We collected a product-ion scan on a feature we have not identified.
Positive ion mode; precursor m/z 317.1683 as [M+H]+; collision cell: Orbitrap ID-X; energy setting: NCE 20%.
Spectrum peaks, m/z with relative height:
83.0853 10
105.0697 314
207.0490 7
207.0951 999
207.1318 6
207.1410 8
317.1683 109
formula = C18H24N2OS
smiles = Cc1ccccc1CSC1=NCCN1C(=O)C1CCCCC1
